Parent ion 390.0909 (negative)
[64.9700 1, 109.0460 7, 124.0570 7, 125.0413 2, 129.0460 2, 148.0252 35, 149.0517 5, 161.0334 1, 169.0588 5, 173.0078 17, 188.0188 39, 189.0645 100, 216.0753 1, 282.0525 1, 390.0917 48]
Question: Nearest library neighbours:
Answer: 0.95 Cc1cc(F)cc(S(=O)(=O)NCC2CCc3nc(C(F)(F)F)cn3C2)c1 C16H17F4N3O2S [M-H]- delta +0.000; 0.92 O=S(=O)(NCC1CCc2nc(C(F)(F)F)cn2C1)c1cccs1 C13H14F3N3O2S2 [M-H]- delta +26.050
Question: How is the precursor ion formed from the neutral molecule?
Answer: [M-H]-
Question: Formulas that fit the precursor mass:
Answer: C16H17F4N3O2S (+1.1 ppm), C12H21Cl2F2N5O3 (-2.0 ppm), C17H13N9OS (+4.6 ppm); 159 CHNOPSFCl formulas within 10 ppm
Question: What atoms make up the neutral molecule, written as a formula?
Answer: C16H17F4N3O2S
Question: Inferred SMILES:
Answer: Cc1ccc(S(=O)(=O)NCC2CCc3nc(C(F)(F)F)cn3C2)cc1F
Question: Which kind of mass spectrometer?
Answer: Bruker timsTOF Pro 2
Question: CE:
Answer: 40 eV
Question: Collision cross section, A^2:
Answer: 189.3
